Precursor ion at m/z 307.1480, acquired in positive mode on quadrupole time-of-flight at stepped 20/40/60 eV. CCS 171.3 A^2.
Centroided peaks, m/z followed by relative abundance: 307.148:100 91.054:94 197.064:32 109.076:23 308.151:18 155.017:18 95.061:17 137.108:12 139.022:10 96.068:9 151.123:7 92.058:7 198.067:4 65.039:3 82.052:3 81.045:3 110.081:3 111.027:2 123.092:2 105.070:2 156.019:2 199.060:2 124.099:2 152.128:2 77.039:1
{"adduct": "[M+H]+", "formula": "C16H22N2O2S", "smiles": "c1ccc(C)cc1S(=O)(=O)CCCn1ccnc1C(C)C"}
